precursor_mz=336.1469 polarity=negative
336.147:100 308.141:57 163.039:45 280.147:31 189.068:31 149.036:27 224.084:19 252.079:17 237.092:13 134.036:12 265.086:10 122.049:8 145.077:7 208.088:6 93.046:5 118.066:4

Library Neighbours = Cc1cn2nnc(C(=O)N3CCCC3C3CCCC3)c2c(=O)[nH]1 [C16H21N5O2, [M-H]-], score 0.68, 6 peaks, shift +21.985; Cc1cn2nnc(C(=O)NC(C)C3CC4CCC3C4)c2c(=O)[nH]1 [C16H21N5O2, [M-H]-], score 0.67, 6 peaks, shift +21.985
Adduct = [M-H]-
Candidate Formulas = C10H21ClFN9O (0.0 ppm), C18H19N5O2 (+0.9 ppm), C12H25Cl2N7 (-2.0 ppm), C13H25FN3O4P (-7.4 ppm), C16H18F3N5 (+8.1 ppm); 38 CHNOPSFCl formulas within 10 ppm
Formula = C18H19N5O2
Fragments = 134.036 C6H4N3O-; 118.066 C8H8N-
Name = N-(2,2-dimethyl-1-phenylcyclopropyl)-6-methyl-4-oxo-4H,5H-[1,2,3]triazolo[1,5-a]pyrazine-3-carboxamide
Smiles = Cc1cn2nnc(C(=O)NC3(c4ccccc4)CC3(C)C)c2c(=O)[nH]1
Instrument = Bruker timsTOF Pro 2
Collision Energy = 20/40/60 eV combined
Ccs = 184.2
